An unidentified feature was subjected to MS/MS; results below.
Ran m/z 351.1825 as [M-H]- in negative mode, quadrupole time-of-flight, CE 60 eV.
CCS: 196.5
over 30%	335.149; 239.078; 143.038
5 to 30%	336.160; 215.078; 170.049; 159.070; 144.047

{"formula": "C20H24N4O2", "smiles": "Cn1cc(CC2CCN(C(=O)c3ccc4c(c3)C(C)(C)C(=O)N4)C2)cn1"}
